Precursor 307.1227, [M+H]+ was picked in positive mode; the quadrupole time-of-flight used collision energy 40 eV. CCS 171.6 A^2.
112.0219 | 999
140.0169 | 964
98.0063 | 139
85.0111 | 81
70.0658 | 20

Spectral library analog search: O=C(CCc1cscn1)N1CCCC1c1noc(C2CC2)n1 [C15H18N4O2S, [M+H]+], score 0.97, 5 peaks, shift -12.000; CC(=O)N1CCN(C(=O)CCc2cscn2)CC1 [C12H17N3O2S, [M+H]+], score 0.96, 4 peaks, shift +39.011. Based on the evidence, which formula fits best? C14H18N4O2S. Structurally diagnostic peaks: 70.0658 = pyrrolinium (proline/pyrrolidine immonium). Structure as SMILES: CCc1nc(C2CCCN2C(=O)CCc2cscn2)no1.
